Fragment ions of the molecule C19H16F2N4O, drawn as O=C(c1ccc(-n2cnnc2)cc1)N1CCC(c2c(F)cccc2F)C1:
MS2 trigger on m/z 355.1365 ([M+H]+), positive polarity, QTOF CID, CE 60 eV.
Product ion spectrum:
strong (>30%): 145.064
medium (5-30%): 75.024 76.032 77.039 91.055 103.019 104.026 117.052 118.059 127.036 174.067 355.138
weak (<5%): 90.047 116.050 144.057 201.078
CCS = 196.8
